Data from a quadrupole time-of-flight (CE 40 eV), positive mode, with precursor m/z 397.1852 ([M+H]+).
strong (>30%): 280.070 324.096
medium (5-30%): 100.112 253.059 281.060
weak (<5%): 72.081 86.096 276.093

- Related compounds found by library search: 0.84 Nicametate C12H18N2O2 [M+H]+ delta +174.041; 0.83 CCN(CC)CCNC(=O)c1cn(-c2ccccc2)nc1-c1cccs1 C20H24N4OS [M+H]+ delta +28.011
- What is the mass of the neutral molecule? 396.1773
- Which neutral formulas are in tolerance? C12H23F3N10S (-0.2 ppm), C19H23F3N4O2 (+1.5 ppm), C16H29F5O3S (+5.5 ppm), C18H25FN4O5 (-7.5 ppm), C19H29FN4S2 (-9.7 ppm); 102 CHNOPSFCl formulas within 10 ppm
- What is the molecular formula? C19H23F3N4O2
- Unsaturation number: 9
- What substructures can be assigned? amide, tertiary amine, benzene ring, trifluoromethyl
- Give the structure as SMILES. CCN(CC)CCNC(=O)c1nn(-c2ccccc2C(F)(F)F)c(C)cc1=O
